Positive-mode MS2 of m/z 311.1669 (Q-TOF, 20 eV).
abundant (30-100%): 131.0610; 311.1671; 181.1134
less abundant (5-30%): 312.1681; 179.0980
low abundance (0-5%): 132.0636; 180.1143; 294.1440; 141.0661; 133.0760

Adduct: [M+H]+
Formula: C18H19FN4
Smiles: Fc1cccc(C2CNCCN2Cc2ccc3cn[nH]c3c2)c1
Name: 6-{[2-(3-fluorophenyl)piperazin-1-yl]methyl}-1H-indazole
